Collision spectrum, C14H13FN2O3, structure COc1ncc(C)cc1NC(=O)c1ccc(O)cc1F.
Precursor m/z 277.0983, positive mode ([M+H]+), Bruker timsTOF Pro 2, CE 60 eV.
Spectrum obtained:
139.087 | 0.40; 139.020 | 0.89 (C7H4FO2+); 124.063 | 0.38 (C6H8N2O+); 121.077 | 0.09; 111.025 | 0.20 (C6H4FO+); 106.053 | 0.06 (C6H6N2+); 105.045 | 0.06 (C6H5N2+); 104.051 | 0.02; 96.069 | 0.28 (C5H8N2+); 95.061 | 0.21 (C5H7N2+); 94.065 | 0.15 (C6H8N+); 93.058 | 0.04; 83.030 | 1.00 (C5H4F+); 81.046 | 0.02; 80.050 | 0.02 (C5H6N+); 77.039 | 0.03
